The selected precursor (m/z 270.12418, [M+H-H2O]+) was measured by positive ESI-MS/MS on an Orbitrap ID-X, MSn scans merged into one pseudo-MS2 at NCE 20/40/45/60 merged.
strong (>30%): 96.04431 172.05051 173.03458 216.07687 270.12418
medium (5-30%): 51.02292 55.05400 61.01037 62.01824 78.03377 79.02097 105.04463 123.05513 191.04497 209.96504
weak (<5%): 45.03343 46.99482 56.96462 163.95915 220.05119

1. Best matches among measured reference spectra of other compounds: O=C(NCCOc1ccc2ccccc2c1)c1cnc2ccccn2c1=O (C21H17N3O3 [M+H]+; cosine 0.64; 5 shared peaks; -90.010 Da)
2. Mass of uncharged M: 287.1270
3. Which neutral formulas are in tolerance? C10H20F3N3OS (-1.6 ppm), C15H17N3O3 (+1.7 ppm), C11H21F3NO2P (+4.4 ppm), C10H18ClN7O (+4.6 ppm), C14H22ClNO3 (-4.7 ppm); 14 CHNOPSFCl formulas within 5 ppm
4. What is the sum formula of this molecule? C15H17N3O3
5. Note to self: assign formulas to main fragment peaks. 216.07687 C11H10N3O2+, 172.05051 C9H6N3O+, 96.04431 C5H6NO+
6. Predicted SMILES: O=C(c1cnc2ccccn2c1=O)N(CCO)C1CCC1
